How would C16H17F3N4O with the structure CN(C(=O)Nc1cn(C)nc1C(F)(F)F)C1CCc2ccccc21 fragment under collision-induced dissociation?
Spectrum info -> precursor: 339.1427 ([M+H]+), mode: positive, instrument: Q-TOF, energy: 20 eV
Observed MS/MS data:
>30% | 117.0703	203.0746	223.0808
5-30% | 163.0620	183.0683	339.1424
Collision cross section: 170.0
